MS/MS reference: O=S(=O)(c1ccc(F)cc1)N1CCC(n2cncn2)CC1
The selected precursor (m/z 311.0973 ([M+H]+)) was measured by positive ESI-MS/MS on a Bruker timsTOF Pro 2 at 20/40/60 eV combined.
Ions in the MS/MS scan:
Mass: 70.0403 75.0234 95.0295 123.0356 158.9918 188.0181 242.0652 311.0977
rel_int: 0.16 0.10 1.00 0.06 0.50 0.35 0.52 0.27
label: [C2H4N3+] [C6H3+] [C6H4F+] - [C6H4FO2S+] [C7H7FNO2S+] [C11H13FNO2S+] [C13H16FN4O2S+]
CCS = 165.3
